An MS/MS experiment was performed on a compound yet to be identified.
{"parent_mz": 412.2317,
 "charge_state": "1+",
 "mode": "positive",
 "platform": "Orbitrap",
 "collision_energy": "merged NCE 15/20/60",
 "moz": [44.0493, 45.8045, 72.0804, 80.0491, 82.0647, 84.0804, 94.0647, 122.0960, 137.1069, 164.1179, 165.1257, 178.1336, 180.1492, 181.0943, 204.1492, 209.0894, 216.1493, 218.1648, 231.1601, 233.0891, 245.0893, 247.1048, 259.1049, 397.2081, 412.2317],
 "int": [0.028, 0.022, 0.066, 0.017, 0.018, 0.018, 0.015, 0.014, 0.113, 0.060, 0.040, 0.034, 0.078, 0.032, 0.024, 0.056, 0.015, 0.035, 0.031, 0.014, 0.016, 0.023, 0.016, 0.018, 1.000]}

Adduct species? [M+H]+
What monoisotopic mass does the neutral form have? 411.2246
Deduce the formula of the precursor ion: C20H29F3N5O+
Annotate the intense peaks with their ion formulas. 209.0894 C8H12F3N2O+; 180.1492 C10H18N3+; 164.1179 C9H14N3+; 137.1069 C8H13N2+; 72.0804 C4H10N+
Annotate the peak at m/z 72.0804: C4H10N+
Assign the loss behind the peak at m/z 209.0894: C12H17N3
Write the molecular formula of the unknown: C20H28F3N5O
rdbe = 8
Functional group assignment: lactam; tertiary amine; aniline nitrogen; pyrrolidine; trifluoromethyl
Report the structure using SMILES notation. CC(C)(C)c1ccc(N2CC3CN(C4CCN(CC(F)(F)F)C4=O)CC3C2)nn1
